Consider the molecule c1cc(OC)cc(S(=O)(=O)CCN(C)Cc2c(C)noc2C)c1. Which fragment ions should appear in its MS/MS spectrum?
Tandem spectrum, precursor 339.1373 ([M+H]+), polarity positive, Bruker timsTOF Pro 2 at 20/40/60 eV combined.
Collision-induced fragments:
68.050   42 [C4H6N+]
108.057   6 [C7H8O+]
110.061   100 [C6H8NO+]
228.070   5 [C10H14NO3S+]
230.085   70 [C10H16NO3S+]
232.082   5
339.137   9 [C16H23N2O4S+]
Ion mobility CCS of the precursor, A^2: 178.2
